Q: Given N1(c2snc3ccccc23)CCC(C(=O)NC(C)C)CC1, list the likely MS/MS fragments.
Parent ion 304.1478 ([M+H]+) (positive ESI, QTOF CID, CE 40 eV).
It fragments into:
Mz 304.148 relInt 507 label C16H22N3OS+, Mz 262.101 relInt 157 label C13H16N3OS+, Mz 245.075 relInt 598 label C13H13N2OS+, Mz 244.091 relInt 63 label C13H14N3S+, Mz 217.080 relInt 602 label C12H13N2S+, Mz 163.033 relInt 390 label C8H7N2S+, Mz 154.124 relInt 356 label C9H16NO+, Mz 151.033 relInt 118 label C7H7N2S+, Mz 149.019 relInt 91 label C7H5N2S+, Mz 136.023 relInt 771 label C7H6NS+, Mz 112.077 relInt 1000 label C6H10NO+, Mz 69.070 relInt 166 label C5H9+
